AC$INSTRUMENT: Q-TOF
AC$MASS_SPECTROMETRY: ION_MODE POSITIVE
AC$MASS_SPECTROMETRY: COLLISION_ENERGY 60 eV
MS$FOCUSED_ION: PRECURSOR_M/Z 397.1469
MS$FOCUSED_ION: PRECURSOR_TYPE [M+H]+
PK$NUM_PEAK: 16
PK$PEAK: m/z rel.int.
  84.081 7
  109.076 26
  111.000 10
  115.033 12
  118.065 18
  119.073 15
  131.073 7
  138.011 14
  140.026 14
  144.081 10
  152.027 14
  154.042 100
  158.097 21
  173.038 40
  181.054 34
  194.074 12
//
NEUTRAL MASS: 396.1387
PRECURSOR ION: C18H26ClN4O2S+
FRAGMENTS: 181.054 C7H9N4S+; 154.042 C8H9ClN+; 109.076 C6H9N2+
FORMULA: C18H25ClN4O2S
RDBE: 8
GROUPS: aniline nitrogen; sulfonamide; benzene ring; piperazine; imidazole; aryl chloride
SMILES: S(=O)(=O)(c1cn(CC)c(C)n1)N1CCN(c2ccc(Cl)cc2)CC1(C)C
NAME: 4-(4-chlorophenyl)-1-[(1-ethyl-2-methyl-1H-imidazol-4-yl)sulfonyl]-2,2-dimethylpiperazine
